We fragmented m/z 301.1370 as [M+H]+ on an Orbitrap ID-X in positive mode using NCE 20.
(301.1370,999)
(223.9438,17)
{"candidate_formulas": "C17H20N2OS (+0.3 ppm), C15H22FO3P (+2.2 ppm), C12H20F4N2S (+4.6 ppm); 15 CHNOPSFCl formulas within 5 ppm", "formula": "C17H20N2OS", "rdbe": "9"}
